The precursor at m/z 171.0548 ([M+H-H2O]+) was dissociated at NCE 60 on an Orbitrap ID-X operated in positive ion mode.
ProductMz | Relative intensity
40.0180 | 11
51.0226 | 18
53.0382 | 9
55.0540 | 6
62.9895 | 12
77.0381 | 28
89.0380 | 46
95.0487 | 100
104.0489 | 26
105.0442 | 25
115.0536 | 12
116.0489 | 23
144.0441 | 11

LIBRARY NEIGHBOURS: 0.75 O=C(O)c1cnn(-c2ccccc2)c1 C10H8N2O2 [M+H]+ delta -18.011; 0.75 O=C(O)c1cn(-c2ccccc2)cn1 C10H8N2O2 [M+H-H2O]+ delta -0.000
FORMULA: C10H8N2O2
FRAGMENTS: 77.0381 C6H5+
SMILES: O=C(O)c1cn[nH]c1-c1ccccc1
